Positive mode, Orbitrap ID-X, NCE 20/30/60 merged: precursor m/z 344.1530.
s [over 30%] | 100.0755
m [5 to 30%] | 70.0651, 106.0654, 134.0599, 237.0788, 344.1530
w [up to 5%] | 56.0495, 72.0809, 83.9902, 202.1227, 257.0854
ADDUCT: [M+H]+
NEUTRAL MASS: 343.1467
CANDIDATE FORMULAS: C17H21N5OS (-2.8 ppm), C9H23ClFN9S (-3.6 ppm), C13H23F2NO7 (+4.3 ppm); 24 CHNOPSFCl formulas within 5 ppm
FORMULA: C17H21N5OS
FRAGMENTS: 257.0854 C13H13N4S+; 100.0755 C5H10NO+; 70.0651 C4H8N+; 56.0495 C3H6N+
DIAGNOSTIC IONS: 100.0755 = methylene-morpholinium
SMILES: CCC(c1ccccc1)c1nn2c(CN3CCOCC3)nnc2s1
NAME: 3-(morpholin-4-ylmethyl)-6-(1-phenylpropyl)[1,2,4]triazolo[3,4-b][1,3,4]thiadiazole
